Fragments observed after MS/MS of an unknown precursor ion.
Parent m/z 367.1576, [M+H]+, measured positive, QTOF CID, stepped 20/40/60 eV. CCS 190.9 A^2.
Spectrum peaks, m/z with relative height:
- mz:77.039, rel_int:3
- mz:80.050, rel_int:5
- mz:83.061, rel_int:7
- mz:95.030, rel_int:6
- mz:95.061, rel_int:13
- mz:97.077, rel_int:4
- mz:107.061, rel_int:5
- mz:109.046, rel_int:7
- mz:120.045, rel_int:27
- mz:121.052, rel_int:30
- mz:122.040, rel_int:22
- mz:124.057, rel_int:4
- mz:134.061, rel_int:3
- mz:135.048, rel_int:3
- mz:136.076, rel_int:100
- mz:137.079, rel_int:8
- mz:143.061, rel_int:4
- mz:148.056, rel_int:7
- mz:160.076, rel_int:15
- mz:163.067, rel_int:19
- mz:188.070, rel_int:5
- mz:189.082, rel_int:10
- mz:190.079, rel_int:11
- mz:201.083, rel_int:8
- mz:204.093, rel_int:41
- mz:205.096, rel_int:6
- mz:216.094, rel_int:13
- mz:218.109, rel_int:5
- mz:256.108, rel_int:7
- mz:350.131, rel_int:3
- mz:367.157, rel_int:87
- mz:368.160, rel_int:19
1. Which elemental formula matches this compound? C20H19FN4O2
2. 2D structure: COc1ccccc1N1CCC(Nc2cnn(-c3ccccc3F)c2)C1=O
3. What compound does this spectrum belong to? 3-{[1-(2-fluorophenyl)-1H-pyrazol-4-yl]amino}-1-(2-methoxyphenyl)pyrrolidin-2-one
